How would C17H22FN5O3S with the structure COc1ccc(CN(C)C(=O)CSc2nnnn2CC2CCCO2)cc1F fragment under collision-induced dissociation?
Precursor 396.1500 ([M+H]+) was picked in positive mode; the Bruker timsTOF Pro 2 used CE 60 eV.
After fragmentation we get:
strong (>30%): 139.0557 [C8H8FO+]
medium (5-30%): 77.0389 [C6H5+] 105.0337 [C7H5O+]
weak (<5%): 91.0542 [C7H7+] 96.0372 [C6H5F+] 109.0452 [C7H6F+] 124.0322
